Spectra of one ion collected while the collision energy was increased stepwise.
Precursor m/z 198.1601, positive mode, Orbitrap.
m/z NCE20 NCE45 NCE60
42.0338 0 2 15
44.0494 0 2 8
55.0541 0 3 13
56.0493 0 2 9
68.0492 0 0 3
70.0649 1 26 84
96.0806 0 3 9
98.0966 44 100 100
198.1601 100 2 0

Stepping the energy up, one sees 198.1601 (C10H20N3O+) lose its lead to 98.0966 (C6H12N+).
adduct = [M+H]+
formula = C10H19N3O
smiles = CN1CCCC(N2CCNCC2=O)C1
